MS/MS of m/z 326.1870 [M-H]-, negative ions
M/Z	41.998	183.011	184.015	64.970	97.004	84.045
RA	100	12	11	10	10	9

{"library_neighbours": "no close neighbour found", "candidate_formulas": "C19H25N3O2 (-1.2 ppm), C14H25F4N3O (+2.8 ppm), C12H25N9S (-3.3 ppm); 14 CHNOPSFCl formulas within 5 ppm", "formula": "C19H25N3O2", "groups": "urea, benzene ring", "smiles": "N(C(=O)NCC1CCc2ccccc2CC1)c1c(C)noc1CC", "instrument": "Orbitrap ID-X", "collision_energy": "60% (normalized)"}
